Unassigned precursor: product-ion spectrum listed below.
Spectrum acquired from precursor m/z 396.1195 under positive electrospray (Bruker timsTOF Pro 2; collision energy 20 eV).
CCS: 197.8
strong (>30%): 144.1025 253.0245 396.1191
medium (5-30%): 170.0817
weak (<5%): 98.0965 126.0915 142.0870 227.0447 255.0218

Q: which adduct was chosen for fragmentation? [M+H]+. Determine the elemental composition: C18H19F2N3O3S. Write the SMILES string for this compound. CC1CN(C(=O)Nc2ncc(Cc3ccc(F)c(F)c3)s2)CCC1C(=O)O.
